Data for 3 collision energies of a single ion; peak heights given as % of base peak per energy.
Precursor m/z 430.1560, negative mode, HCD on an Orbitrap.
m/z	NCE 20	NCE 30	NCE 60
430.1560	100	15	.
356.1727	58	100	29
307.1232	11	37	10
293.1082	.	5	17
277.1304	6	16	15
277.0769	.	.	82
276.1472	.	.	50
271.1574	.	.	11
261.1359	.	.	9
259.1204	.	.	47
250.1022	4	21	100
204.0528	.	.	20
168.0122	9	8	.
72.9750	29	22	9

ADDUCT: [M-H]-
FRAGMENTS: 307.1232 C14H19N4O2S-; 293.1082 C13H17N4O2S-; 259.1204 C13H15N4O2-; 72.9750 C2HOS-
FORMULA: C20H25N5O4S
SMILES: Cn1c(=O)c2c(SCC(=O)NCc3ccco3)nc(CC(C)(C)C)nc2n(C)c1=O
